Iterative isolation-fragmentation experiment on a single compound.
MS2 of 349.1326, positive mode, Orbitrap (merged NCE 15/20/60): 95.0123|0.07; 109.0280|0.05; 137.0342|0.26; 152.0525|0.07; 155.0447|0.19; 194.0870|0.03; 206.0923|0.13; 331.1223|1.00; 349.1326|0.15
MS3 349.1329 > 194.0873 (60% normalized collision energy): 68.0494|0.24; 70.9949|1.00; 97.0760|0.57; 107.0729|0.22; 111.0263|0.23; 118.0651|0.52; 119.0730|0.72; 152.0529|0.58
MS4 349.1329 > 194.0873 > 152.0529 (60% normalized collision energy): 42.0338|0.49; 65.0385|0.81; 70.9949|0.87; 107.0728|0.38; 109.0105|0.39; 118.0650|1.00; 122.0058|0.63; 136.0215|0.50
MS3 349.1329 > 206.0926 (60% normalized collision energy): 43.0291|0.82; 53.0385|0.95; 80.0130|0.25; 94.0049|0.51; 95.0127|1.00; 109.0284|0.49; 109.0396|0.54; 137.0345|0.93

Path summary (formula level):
C16H21N4O3S+ -(C6H7N2O3)-> C10H14N2S+ -(C2H4N)-> C8H10NS+
C16H21N4O3S+ -(C6H9NOS)-> C10H12N3O2+
Q: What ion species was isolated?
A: [M+H]+
Q: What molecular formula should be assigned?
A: C16H20N4O3S
Q: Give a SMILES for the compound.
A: C1CN(CC(O)c2cccs2)CCN1C(=O)c1ccc(=O)n(C)n1
